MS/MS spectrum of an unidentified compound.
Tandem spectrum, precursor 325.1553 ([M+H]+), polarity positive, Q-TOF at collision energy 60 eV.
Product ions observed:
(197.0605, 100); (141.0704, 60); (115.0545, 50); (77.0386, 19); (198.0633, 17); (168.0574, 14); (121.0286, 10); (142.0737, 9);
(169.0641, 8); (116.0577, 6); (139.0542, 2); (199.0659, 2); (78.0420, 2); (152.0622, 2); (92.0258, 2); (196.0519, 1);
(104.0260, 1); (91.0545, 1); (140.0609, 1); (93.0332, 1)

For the [M+H]+ case the neutral comes to 325.1553 - 1.0073 = 324.1480 Da.
Mass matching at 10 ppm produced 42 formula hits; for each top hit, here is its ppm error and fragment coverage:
C12H20N8OS -0.2 ppm, 87%
C19H20N2O3 +1.9 ppm, 91%
C12H17FN8O2 +6.7 ppm, 93%
Parsimony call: C19H20N2O3 (+1.9 ppm, RDBE 11) beats C12H17FN8O2, which covers the fragments equally but needs more heteroatom kinds.
Product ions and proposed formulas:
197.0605 C13H9O2+, loss of C6H12N2O
169.0641 C12H9O+, loss of C7H12N2O2
168.0574 C12H8O+, loss of C7H13N2O2
141.0704 C11H9+, loss of C8H12N2O3
121.0286 C7H5O2+, loss of C12H16N2O
77.0386 C6H5+, loss of C13H16N2O3; phenyl
Fragments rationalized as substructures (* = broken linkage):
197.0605 *C(=O)c1ccccc1Oc1ccccc1
169.0641 *c1ccccc1Oc1ccccc1
168.0574 *c1ccccc1Oc1ccccc1
121.0286 *Oc1ccccc1C(*)=O
Correct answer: NC(=O)CC1CCN(C(=O)c2ccccc2Oc2ccccc2)C1 with formula C19H20N2O3
